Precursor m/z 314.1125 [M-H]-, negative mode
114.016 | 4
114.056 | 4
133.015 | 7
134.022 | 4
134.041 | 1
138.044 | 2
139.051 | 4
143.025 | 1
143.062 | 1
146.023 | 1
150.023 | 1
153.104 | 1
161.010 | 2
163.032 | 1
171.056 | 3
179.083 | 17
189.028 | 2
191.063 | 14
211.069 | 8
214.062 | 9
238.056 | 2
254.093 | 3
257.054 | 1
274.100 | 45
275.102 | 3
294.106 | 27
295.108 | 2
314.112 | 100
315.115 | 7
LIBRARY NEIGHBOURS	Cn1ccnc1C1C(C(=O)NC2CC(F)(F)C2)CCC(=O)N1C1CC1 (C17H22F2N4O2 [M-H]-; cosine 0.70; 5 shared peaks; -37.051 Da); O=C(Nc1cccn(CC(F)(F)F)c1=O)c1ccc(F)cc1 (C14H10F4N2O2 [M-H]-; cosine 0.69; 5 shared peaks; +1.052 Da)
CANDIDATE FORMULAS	C14H16F3N3O2 (+1.0 ppm), C12H21N5OS2 (+3.2 ppm), C9H17ClF3N7 (+3.7 ppm); 44 CHNOPSFCl formulas within 10 ppm
FORMULA	C14H16F3N3O2
PRECURSOR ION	C14H15F3N3O2-
SMILES	O=C(CN(C(=O)c1c[nH]c(C(F)(F)F)c1)C1CC1)NC1CC1
INSTRUMENT	Bruker timsTOF Pro 2
COLLISION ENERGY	stepped 20/40/60 eV
CCS	170.0
